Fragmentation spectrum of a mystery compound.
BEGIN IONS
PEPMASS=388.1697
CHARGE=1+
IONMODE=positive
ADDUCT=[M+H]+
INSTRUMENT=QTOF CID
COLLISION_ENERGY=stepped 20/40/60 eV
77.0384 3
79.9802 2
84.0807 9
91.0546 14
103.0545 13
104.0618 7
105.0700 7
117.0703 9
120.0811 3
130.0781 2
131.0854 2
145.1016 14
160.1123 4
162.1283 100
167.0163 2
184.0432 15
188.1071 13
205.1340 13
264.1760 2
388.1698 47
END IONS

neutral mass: 387.1617
precursor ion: C20H26N3O3S+
diagnostic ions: 91.0546 = benzyl/tropylium, 84.0807 = tetrahydropyridinium (piperidine type)
formula: C20H25N3O3S
rdbe: 10
smiles: CC(NC(=O)N1CCC(c2ccccc2)CC1)c1cccc(S(N)(=O)=O)c1
